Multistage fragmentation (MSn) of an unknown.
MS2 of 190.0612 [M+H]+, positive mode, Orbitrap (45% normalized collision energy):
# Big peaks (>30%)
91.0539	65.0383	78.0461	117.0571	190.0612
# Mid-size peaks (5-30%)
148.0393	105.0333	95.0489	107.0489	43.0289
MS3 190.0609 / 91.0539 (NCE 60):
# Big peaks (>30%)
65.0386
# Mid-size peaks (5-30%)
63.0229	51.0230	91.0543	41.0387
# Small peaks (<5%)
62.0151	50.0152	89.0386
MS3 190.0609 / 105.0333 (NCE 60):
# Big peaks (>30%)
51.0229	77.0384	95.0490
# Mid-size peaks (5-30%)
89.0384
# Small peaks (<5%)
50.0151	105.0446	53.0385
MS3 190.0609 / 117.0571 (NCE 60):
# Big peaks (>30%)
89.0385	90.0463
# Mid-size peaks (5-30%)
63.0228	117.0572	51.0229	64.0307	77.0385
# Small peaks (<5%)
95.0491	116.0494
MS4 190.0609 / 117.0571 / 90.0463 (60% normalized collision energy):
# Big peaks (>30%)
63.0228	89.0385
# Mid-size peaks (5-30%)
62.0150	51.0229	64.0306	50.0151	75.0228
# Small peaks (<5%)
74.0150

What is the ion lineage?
C9H8N3O2+, minus C2H3N3O gives C7H5O+
Formula: C9H7N3O2
Smiles: O=C(O)c1ccc(-n2ccnn2)cc1
